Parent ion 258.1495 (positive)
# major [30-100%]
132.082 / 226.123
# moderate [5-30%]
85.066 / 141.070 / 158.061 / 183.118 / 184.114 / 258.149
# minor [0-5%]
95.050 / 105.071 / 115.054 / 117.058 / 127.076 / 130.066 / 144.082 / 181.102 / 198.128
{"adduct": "[M+H-NH3]+", "formula": "C16H22N2O2", "fragments": "226.123 C15H16NO+, 184.114 C13H14N+, 158.061 C10H8NO+, 132.082 C9H10N+, 85.066 C5H9O+", "neutral_losses": "CH4O (methanol) to 226.123", "smiles": "COC1(CC(=O)NC2Cc3ccccc3C2N)CCC1", "instrument": "Bruker timsTOF Pro 2", "collision_energy": "20 eV", "ccs": "158.5"}
